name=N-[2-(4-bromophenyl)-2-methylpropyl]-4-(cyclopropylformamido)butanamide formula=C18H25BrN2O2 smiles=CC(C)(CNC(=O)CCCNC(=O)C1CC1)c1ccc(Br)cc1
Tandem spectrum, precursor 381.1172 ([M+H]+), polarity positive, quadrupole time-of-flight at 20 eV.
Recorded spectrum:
# m/e;Relative intensity;label
381.1181;100;C18H26BrN2O2+
154.0867;90;C8H12NO2+
295.0805;33;C14H20BrN2+
296.0689;22;
69.0338;20;C4H5O+
228.0387;9;C10H15BrN+
153.1025;9;C8H13N2O+
313.0907;4;C14H22BrN2O+
211.0123;3;C10H12Br+
86.0604;3;C4H8NO+
85.0762;3;C4H9N2+
87.0442;2;
Collision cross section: 184.1
